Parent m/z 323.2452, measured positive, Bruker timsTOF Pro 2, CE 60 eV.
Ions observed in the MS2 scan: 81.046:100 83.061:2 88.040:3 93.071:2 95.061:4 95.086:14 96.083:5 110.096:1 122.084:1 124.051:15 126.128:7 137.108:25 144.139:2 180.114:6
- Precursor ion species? [M+H]+
- What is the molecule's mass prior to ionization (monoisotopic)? 322.2369
- Peak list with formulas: 137.108 C8H13N2+; 126.128 C8H16N+; 124.051 C5H6N3O+; 95.086 C7H11+; 81.046 C4H5N2+
- Formula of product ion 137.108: C8H13N2+
- Which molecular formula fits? C17H30N4O2
- Which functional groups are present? alcohol; urea; imidazole
- What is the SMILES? CC(C)Cn1ccnc1CNC(=O)N(C)CC1CCCCC1O
